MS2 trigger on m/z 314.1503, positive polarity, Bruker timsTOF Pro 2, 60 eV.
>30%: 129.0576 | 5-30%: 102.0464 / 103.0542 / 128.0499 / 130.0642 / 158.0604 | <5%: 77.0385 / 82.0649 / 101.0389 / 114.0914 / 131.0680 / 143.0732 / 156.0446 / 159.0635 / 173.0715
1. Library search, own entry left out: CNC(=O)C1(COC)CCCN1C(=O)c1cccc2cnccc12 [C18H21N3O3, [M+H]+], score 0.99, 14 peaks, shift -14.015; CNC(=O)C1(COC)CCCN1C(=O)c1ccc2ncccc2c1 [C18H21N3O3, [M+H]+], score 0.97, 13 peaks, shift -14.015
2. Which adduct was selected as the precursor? [M+H]+
3. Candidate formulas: C17H19N3O3 (+1.2 ppm), C12H20ClN7O (+4.0 ppm), C17H19F4N (-7.5 ppm), C12H25FNO5P (-7.7 ppm), C11H24ClN3O5 (+8.2 ppm); 35 CHNOPSFCl formulas within 10 ppm
4. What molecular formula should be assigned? C17H19N3O3
5. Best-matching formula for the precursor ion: C17H20N3O3+
6. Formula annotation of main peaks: 158.0604 C10H8NO+, 129.0576 C9H7N+, 128.0499 C9H6N+
7. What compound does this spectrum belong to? 1-(isoquinoline-5-carbonyl)-2-(methoxymethyl)pyrrolidine-2-carboxamide
8. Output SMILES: C1CCN(C(=O)c2cccc3cnccc23)C1(COC)C(N)=O
